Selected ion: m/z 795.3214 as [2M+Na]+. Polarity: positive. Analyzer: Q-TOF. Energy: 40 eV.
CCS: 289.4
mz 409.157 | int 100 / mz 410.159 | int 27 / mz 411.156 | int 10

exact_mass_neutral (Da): 386.1664. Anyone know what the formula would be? C21H26N2O3S.
